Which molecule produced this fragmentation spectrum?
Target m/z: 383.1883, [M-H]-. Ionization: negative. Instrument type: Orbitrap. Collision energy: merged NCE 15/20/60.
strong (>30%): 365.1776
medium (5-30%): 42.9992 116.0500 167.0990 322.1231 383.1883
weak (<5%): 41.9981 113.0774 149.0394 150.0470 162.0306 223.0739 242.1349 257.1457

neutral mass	384.1969
precursor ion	C19H24BN4O4-
fragments	365.1776 C19H22BN4O3-; 116.0500 C8H6N-; 42.9992 BO2-
diagnostic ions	41.9981 = cyanate
formula	C19H25BN4O4
groups	amide, benzene ring
smiles	CC(C)CC(NC(=O)C(Cc1ccccc1)NC(=O)c1cnccn1)B(O)O
name	Bortezomib
